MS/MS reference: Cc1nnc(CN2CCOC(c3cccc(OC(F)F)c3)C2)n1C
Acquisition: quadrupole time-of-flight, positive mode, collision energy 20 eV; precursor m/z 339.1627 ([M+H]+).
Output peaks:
```
- 242.099 <1.00> <C12H14F2NO2+>
- 339.164 <0.83> <C16H21F2N4O2+>
- 319.157 <0.18> <C16H20FN4O2+>
- 299.151 <0.16> <C16H19N4O2+>
```
CCS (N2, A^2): 170.2
